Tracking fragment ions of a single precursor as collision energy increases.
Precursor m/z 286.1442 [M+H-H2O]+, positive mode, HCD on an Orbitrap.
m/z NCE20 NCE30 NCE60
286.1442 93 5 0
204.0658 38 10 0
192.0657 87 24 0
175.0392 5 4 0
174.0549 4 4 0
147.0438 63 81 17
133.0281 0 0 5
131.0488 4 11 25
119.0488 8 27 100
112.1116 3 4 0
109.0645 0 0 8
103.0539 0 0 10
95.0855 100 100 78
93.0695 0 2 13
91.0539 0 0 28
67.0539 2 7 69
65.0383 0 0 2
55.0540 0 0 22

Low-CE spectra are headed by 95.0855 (C7H11+); high-CE spectra are headed by 119.0488 (C8H7O+).
Formula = C17H21NO4
Smiles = O=C1OC(C(=O)NCC2(O)CCCCC2)Cc2ccccc21
